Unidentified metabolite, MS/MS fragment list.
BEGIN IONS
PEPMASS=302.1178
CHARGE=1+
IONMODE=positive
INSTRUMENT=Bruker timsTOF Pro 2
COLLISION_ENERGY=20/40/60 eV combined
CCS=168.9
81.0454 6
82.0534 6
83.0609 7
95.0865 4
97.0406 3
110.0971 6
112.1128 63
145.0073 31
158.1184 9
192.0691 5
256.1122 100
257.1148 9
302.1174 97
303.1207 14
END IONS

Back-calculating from [M+H]+, 302.1178 - 1.0073 yields a neutral mass of 301.1105 Da.
Within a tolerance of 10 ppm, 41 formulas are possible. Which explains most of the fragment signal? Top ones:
C12H19N3O4S +3.0 ppm, 89%
C11H21ClFNO5 +4.3 ppm, 78%
C10H21FNO6P +4.9 ppm, 81%
C9H17F2N3O6 +6.6 ppm, 78%
C7H17F2N7O2S -9.1 ppm, 88%
The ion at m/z 158.1184 discriminates the candidates: C12H19N3O4S gives C8H16NO2+, while C7H17F2N7O2S offers no subformula.
The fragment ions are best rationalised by C12H19N3O4S (delta +3.0 ppm, RDBE 5).
Reading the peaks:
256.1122 C11H18N3O2S+, loss of formic acid (or H2O + CO) (CH2O2)
158.1184 C8H16NO2+, loss of C4H4N2O2S
145.0073 C4H5N2O2S+, loss of C8H15NO2
112.1128 C7H14N+, loss of C5H6N2O4S
110.0971 C7H12N+, loss of C5H8N2O4S
83.0609 C4H7N2+, loss of C8H13NO4S
82.0534 C4H6N2+, loss of C8H14NO4S
Best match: Cc1[nH]ncc1S(=O)(=O)N1CCCCCCC1C(=O)O [C12H19N3O4S]
